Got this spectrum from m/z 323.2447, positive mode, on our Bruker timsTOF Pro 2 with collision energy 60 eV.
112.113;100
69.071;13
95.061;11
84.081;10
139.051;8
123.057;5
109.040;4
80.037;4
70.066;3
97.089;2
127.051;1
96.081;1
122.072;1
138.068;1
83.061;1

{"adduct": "[M+H]+", "neutral_mass": "322.2369", "candidate_formulas": "C17H30N4O2 (+1.7 ppm), C14H31FN4O3 (-1.8 ppm), C15H35N2O3P (-3.4 ppm), C12H31ClN8 (+4.4 ppm), C15H29F3N4 (+9.3 ppm); 11 CHNOPSFCl formulas within 10 ppm", "formula": "C17H30N4O2", "fragments": "139.051 C6H7N2O2+; 123.057 C6H7N2O+; 112.113 C7H14N+; 109.040 C5H5N2O+; 95.061 C5H7N2+; 84.081 C5H10N+; 80.037 C4H4N2+; 69.071 C5H9+", "smiles": "CC1CC(NCc2c(C(=O)OC(C)(C)C)cnn2C)CCN1C"}
